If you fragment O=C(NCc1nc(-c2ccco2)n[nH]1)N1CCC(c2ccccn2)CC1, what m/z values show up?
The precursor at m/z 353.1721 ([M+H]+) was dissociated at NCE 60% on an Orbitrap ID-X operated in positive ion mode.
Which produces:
Major (above 30% of base peak): 146.096 [C10H12N+] | Moderate (5-30%): 131.073 [C9H9N+] 166.061 148.050 [C7H6N3O+] 163.123 [C10H15N2+] 117.057 [C8H7N+] 94.028 [C5H4NO+] 118.065 [C8H8N+] 189.102 [C11H13N2O+] 161.107 [C10H13N2+] 144.080 [C10H10N+] | Minor (below 5%): 130.065 [C9H8N+] 119.073 [C8H9N+] 132.080 [C9H10N+] 120.044 [C7H6NO+]
